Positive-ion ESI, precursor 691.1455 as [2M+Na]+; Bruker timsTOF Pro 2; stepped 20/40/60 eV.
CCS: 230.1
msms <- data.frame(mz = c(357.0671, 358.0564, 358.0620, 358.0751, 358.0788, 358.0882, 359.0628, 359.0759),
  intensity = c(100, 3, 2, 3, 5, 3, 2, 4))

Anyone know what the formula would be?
C16H15FN2O3S
